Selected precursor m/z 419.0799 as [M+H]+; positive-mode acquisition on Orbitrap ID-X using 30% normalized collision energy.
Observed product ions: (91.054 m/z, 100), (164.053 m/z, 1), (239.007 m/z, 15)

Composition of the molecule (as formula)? C20H23BrN2OS. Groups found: amide; benzene ring; aryl bromide. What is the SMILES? CN(Cc1ccccc1)C(=S)NC(=O)c1ccc(C(C)(C)C)c(Br)c1.
